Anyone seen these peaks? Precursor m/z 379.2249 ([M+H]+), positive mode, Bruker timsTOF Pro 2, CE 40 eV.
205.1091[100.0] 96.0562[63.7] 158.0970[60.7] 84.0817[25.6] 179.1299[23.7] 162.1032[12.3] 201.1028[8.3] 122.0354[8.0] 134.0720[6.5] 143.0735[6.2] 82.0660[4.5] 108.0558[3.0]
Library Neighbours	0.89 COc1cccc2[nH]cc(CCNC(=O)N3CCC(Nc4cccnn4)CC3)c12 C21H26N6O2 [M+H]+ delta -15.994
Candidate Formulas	C21H26N6O (+2.2 ppm), C21H31FN2OS (+9.3 ppm), C15H31FN6O2S (-9.8 ppm); 45 CHNOPSFCl formulas within 10 ppm
Formula	C21H26N6O
Fragments	205.1091 C10H13N4O+; 158.0970 C11H12N+; 96.0562 C4H6N3+
Groups	urea; benzene ring; indole; piperidine
Smiles	Cc1cccc2[nH]cc(CCNC(=O)N3CCC(Nc4cccnn4)CC3)c12
